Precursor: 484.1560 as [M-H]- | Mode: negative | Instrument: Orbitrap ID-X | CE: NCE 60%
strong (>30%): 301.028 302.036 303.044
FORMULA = C24H25ClFN5O3
RDBE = 14
SMILES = C(=O)(C=CCN(C)C)Nc1cc2c(Nc3ccc(F)c(Cl)c3)ncnc2cc1OC1CCOC1
NAME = Afatinib
